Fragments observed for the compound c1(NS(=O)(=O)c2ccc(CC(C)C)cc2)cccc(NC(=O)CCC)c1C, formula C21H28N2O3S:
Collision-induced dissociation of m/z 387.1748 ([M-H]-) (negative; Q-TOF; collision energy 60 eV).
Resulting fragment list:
{"ms2": {"63.962": [0.130, "O2S-"], "90.047": [0.155, "C7H6-"], "106.042": 0.095, "121.076": [0.116, "C7H9N2-"], "133.102": [1.000, "C10H13-"], "147.056": [0.958, "C8H7N2O-"], "149.097": 0.284, "154.009": [0.367, "C7H6O2S-"], "173.109": [0.063, "C11H13N2-"], "175.088": [0.085, "C10H11N2O-"], "189.102": [0.123, "C11H13N2O-"], "197.064": [0.627, "C10H13O2S-"]}}
CCS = 200.2
